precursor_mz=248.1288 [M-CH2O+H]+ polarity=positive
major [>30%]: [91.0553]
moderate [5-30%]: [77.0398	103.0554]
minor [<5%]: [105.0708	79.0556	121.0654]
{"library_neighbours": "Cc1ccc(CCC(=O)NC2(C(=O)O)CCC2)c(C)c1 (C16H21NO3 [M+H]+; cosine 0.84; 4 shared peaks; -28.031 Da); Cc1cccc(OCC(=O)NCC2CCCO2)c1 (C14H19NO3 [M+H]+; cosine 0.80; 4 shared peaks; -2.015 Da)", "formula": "C15H19NO4", "fragments": "105.0708 C8H9+, 103.0554 C8H7+, 91.0553 C7H7+, 79.0556 C6H7+, 77.0398 C6H5+", "diagnostic_ions": "91.0553 = benzyl/tropylium; 77.0398 = phenyl", "groups": "carboxylic acid; amide; benzene ring", "smiles": "O=C(NCC(=O)O)C1CCCOC1c1ccc(C)cc1", "instrument": "Bruker timsTOF Pro 2", "collision_energy": "60 eV", "ccs": "150.2"}
